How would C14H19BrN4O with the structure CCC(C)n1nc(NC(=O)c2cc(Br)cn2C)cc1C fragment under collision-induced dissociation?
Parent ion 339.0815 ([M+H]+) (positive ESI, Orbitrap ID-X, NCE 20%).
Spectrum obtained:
#m/z	intensidad	asignación
124.050	15	C5H6N3O+
159.975	100	C5H7BrN+
180.113	30	C9H14N3O+
185.955	5	C6H5BrNO+
203.093	6	C10H11N4O+
283.019	22	C10H12BrN4O+
321.071	7	C14H18BrN4+
339.081	61	C14H20BrN4O+
